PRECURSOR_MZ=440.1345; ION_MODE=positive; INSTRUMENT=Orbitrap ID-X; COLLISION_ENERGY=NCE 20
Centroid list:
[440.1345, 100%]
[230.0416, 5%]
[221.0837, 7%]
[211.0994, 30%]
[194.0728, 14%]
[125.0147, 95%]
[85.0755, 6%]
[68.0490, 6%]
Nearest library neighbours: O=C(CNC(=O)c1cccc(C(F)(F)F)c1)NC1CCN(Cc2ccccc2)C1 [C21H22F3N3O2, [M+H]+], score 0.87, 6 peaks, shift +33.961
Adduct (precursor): [M+H]+
Formulas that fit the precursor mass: C21H21ClF3N3O2 (-0.5 ppm), C11H28Cl2N7O5P (+1.3 ppm), C17H19F6N5S (+1.6 ppm), C13H18F4N9O2P (+3.4 ppm); 118 CHNOPSFCl formulas within 5 ppm
MolecularFormula: C21H21ClF3N3O2
Fragment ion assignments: 221.0837 C12H14ClN2+, 211.0994 C11H16ClN2+, 194.0728 C11H13ClN+, 85.0755 C4H9N2+, 68.0490 C4H6N+
In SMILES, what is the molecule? O=C(CNC(=O)c1cccc(C(F)(F)F)c1)NC1CCN(Cc2ccc(Cl)cc2)C1
Identified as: CCR2 antagonist 4
